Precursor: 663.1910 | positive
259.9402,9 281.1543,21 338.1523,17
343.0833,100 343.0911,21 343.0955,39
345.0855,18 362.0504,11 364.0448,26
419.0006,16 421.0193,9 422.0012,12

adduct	[2M+Na]+
formula	C16H20N2OS2
instrument	Bruker timsTOF Pro 2
collision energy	20 eV
ccs	245.4
